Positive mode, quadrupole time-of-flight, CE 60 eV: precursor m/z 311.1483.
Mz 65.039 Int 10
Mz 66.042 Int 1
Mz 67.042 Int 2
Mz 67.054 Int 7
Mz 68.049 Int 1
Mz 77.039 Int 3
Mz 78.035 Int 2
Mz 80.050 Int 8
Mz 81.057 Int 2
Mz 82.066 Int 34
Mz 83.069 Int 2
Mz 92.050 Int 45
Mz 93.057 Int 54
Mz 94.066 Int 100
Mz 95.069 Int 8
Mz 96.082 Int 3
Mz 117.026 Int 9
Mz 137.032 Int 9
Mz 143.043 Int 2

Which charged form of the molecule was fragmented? [M+H]+. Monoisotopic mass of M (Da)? 310.1405. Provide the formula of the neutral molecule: C15H17F3N4. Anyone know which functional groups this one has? tertiary amine, pyridine, piperidine, imidazole, trifluoromethyl. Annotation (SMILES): FC(F)(F)c1c[nH]c(C2CCN(Cc3cccnc3)CC2)n1. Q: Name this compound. 3-({4-[4-(trifluoromethyl)-1H-imidazol-2-yl]piperidin-1-yl}methyl)pyridine.
